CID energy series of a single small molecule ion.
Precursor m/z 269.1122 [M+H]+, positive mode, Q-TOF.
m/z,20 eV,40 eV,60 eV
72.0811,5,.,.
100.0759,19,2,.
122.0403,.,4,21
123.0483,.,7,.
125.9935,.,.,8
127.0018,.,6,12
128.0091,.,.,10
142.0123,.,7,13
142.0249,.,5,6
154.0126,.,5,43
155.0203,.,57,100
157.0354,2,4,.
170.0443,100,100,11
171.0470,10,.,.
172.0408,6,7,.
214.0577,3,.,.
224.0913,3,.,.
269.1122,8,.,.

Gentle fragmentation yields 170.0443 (C8H9FNS+) as the main ion, while stronger fragmentation makes 155.0203 (C7H6FNS+) the main ion.
1. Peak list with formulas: 170.0443 C8H9FNS+; 155.0203 C7H6FNS+; 154.0126 C7H5FNS+; 142.0123 C6H5FNS+; 128.0091 C6H5FS+; 127.0018 C6H4FS+; 122.0403 C7H5FN+; 100.0759 C5H10NO+
2. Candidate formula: C13H17FN2OS
3. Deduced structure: CSc1ccc(NCC(=O)NCC2CC2)cc1F
